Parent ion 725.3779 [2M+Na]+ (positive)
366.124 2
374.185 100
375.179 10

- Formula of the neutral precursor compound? C21H25N3O2
- Degree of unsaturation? 11
- Instrument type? Bruker timsTOF Pro 2
- Collision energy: 40 eV
- Collision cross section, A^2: 253.7
